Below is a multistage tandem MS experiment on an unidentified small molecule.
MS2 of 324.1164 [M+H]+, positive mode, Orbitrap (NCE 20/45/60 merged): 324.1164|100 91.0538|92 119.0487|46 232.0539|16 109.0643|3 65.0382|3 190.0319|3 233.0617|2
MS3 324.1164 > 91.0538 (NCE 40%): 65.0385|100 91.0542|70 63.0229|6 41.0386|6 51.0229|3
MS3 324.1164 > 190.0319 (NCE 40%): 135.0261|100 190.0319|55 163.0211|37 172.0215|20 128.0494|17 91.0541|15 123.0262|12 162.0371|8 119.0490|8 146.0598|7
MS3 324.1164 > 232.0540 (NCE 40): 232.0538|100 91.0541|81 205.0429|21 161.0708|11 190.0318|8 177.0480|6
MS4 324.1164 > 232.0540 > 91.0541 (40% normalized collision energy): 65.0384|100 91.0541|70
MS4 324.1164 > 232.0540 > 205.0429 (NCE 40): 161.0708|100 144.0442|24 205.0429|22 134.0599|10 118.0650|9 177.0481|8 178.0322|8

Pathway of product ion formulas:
C18H18N3OS+ -(C11H11N3OS)-> C7H7+
C18H18N3OS+ -(C7H8)-> C11H10N3OS+ -(C4H3N3OS)-> C7H7+
C18H18N3OS+ -(C7H8)-> C11H10N3OS+ -(CHN)-> C10H9N2OS+
{"formula": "C18H17N3OS", "smiles": "Cc1ccc(C(=O)c2sc(NCc3ccccc3)nc2N)cc1"}
